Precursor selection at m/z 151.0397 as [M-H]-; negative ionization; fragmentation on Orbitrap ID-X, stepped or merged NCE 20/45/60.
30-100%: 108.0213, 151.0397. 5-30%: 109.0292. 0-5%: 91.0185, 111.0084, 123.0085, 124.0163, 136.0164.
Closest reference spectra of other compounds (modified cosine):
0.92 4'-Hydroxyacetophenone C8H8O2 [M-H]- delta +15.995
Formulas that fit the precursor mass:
C6H10F2S (-1.0 ppm), C8H8O3 (-2.4 ppm), C3H9ClN4O (+3.2 ppm)
Composition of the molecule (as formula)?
C8H8O3
Which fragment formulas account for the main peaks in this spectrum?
109.0292 C6H5O2-, 108.0213 C6H4O2-
Loss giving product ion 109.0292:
C2H2O
Can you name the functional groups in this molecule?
ketone, phenol, benzene ring
Molecular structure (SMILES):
CC(=O)c1ccc(O)c(O)c1
Chemical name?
3',4'-Dihydroxyacetophenone
What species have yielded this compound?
Picea obovata, Picea glauca
